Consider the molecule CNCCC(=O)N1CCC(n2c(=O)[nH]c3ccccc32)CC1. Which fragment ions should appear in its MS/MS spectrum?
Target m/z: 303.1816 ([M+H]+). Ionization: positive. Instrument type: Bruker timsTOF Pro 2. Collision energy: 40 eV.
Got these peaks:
Low abundance [0-5%]: 82.066 [C5H8N+], 147.056 [C8H7N2O+]. Less abundant [5-30%]: 126.092 [C7H12NO+], 135.056 [C7H7N2O+], 173.072 [C10H9N2O+], 244.108 [C13H14N3O2+], 260.140 [C14H18N3O2+], 272.140 [C15H18N3O2+]. Abundant [30-100%]: 84.082 [C5H10N+], 201.103 [C12H13N2O+], 218.130 [C12H16N3O+].
